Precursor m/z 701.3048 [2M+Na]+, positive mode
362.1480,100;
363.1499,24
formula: C19H21N3O3
precursor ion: C38H42N6NaO6+
instrument: Bruker timsTOF Pro 2
collision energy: 20 eV
ccs: 261.9
